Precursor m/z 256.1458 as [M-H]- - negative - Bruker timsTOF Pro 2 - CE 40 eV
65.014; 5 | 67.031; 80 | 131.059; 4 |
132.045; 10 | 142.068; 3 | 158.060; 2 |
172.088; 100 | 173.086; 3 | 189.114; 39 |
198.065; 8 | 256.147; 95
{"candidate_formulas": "C7H21ClFN7 (-0.1 ppm), C15H19N3O (+1.0 ppm), C12H20FN3O2 (-3.4 ppm), C14H24ClNO (-6.1 ppm), C10H19F4N3 (+6.1 ppm); 8 CHNOPSFCl formulas within 10 ppm", "formula": "C15H19N3O", "precursor_ion": "C15H18N3O-", "rdbe": "8", "smiles": "c1cc(Cn2cccn2)cc(NC(=O)C(C)(C)C)c1"}
